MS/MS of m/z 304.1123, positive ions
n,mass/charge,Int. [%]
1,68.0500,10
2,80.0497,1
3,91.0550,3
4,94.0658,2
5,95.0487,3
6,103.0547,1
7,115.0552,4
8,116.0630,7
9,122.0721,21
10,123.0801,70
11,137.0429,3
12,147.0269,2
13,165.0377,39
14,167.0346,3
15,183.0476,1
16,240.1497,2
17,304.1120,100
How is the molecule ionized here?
[M+H]+
Which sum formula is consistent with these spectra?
C15H17N3O2S
Fragment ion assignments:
165.0377 C9H9OS+; 122.0721 C6H8N3+; 116.0630 C9H8+
Structural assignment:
O=S(=O)(Cc1nc(C2CC2)n[nH]1)c1ccc2c(c1)CCC2
Library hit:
3-cyclopropyl-5-[(2,3-dihydro-1H-indene-5-sulfonyl)methyl]-1H-1,2,4-triazole
Which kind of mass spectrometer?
Bruker timsTOF Pro 2
Which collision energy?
stepped 20/40/60 eV
Collision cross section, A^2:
175.9
